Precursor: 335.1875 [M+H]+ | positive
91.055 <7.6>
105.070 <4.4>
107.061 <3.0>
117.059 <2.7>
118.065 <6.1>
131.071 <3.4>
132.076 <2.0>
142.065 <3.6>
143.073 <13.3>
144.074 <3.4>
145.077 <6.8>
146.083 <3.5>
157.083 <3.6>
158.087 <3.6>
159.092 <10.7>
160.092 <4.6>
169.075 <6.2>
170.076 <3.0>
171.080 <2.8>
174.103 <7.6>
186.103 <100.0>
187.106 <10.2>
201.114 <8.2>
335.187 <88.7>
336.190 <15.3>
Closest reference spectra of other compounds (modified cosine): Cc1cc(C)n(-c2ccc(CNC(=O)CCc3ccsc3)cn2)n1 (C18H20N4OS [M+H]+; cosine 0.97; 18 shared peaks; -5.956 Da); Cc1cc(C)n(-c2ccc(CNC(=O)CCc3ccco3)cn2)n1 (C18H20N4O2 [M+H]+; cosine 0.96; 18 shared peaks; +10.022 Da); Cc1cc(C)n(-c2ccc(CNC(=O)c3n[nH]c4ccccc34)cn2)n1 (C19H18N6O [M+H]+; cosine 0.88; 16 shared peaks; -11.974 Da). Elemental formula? C20H22N4O. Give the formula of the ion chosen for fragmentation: C20H23N4O+. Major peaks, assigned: 201.114 C11H13N4+, 186.103 C11H12N3+, 174.103 C10H12N3+, 143.073 C10H9N+, 91.055 C7H7+. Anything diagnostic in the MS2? 91.055 = benzyl/tropylium. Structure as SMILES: Cc1cc(C)n(-c2ccc(CNC(=O)CCc3ccccc3)cn2)n1. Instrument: Bruker timsTOF Pro 2. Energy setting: 20/40/60 eV combined. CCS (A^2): 178.6.
